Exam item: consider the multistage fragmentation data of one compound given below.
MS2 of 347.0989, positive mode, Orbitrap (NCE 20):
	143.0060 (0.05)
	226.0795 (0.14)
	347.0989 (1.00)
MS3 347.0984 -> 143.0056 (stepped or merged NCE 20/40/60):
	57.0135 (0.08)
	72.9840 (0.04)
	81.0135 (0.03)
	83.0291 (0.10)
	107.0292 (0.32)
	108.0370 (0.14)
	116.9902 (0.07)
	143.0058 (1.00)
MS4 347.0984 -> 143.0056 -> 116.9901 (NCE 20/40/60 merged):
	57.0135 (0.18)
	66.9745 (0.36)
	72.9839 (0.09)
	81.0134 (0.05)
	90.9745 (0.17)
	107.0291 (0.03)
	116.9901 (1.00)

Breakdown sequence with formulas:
C15H21ClFN2O2S+ -(C8H16N2O2S)-> C7H5ClF+ -(C2H2)-> C5H3ClF+
Fragmented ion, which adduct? [M+H]+. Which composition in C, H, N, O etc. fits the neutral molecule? C15H20ClFN2O2S. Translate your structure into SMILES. O=S(=O)(NC1CCCN(Cc2c(F)cccc2Cl)C1)C1CC1.
